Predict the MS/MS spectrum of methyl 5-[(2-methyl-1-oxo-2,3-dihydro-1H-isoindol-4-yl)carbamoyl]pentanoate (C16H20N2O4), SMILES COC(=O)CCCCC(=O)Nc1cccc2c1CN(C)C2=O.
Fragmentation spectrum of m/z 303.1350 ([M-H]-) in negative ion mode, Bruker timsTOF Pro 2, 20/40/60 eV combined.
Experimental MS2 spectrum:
big peaks, >30%: m/z 146.0489, 161.0722, 187.0513, 303.1356
mid-size peaks, 5-30%: m/z 81.0351, 83.0509
small peaks, <5%: m/z 117.0466, 141.0560, 172.0275, 271.1087
